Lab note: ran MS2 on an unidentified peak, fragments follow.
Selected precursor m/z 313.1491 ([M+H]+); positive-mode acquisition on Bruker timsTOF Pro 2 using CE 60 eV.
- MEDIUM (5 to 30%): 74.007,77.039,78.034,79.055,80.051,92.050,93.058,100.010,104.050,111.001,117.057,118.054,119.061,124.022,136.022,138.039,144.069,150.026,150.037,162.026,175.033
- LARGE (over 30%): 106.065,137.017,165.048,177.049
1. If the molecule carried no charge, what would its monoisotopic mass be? 312.1409
2. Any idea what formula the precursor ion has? C17H21N4S+
3. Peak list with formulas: 177.049 C9H9N2S+; 165.048 C8H9N2S+; 150.026 C7H6N2S+; 137.017 C6H5N2S+; 106.065 C7H8N+; 104.050 C7H6N+; 92.050 C6H6N+; 77.039 C6H5+
4. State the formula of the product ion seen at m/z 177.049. C9H9N2S+
5. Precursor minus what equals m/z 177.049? C8H12N2
6. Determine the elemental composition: C17H20N4S
7. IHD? 10
8. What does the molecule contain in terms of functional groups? tertiary amine, pyridine, imidazole, thiazole
9. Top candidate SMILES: CN(CCc1ccncc1)Cc1c(C2CC2)nc2sccn12
